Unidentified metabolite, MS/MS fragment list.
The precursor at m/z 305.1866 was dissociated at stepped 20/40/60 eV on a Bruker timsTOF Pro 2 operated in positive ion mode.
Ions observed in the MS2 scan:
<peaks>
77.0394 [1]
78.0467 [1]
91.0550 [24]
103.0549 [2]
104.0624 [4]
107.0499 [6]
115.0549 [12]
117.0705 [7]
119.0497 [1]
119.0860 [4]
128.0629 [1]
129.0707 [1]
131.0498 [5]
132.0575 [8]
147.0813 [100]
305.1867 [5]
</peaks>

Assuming [M+H]+, what neutral mass results? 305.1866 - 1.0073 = 304.1793 Da.
For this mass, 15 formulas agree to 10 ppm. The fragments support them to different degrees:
C17H24N2O3 +2.1 ppm, 100%
C11H25N6O2P +5.5 ppm, 28%
C15H21FN6 -6.1 ppm, 32%
C10H21FN8O2 +7.1 ppm, 28%
C12H22F2N6O -9.8 ppm, 28%
Peak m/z 147.0813 is consistent with C10H11O+, a subformula of C17H24N2O3 but not of C15H21FN6.
Top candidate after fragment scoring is C17H24N2O3 at +2.1 ppm with RDBE 7.
Annotated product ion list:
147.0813 C10H11O+, loss of C7H14N2O2
132.0575 C9H8O+, loss of C8H17N2O2
131.0498 C9H7O+, loss of C8H18N2O2
117.0705 C9H9+, loss of C8H16N2O3
115.0549 C9H7+, loss of C8H18N2O3
107.0499 C7H7O+, loss of C10H18N2O2
91.0550 C7H7+, loss of C10H18N2O3; benzyl/tropylium
Fragmentation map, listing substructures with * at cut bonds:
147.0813 *CC=Cc1ccccc1OC
132.0575 *C=Cc1ccccc1OC
131.0498 *C=Cc1ccccc1OC
117.0705 *CC=Cc1ccccc1*
Note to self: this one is COc1ccccc1C=CCN1CCCC(O)(CC(N)=O)C1, C17H24N2O3.
